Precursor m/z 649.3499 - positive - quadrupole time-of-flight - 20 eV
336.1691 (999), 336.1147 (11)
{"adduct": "[2M+Na]+", "formula": "C18H23N3O2", "fragments": "336.1691 C18H23N3NaO2+"}
